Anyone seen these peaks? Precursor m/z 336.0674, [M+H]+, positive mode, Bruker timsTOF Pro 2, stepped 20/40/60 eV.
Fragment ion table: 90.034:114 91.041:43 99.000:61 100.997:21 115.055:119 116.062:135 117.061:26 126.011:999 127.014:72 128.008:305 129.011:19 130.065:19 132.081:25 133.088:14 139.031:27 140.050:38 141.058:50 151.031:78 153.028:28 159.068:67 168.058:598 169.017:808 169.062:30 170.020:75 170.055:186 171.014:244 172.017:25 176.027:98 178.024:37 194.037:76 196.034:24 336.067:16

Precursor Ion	C16H16Cl2N3O+
Formula	C16H15Cl2N3O
Groups	urea; benzene ring; pyridine; aryl chloride
Smiles	O=C(NCc1ccc(Cl)cn1)N1CCc2c(Cl)cccc2C1
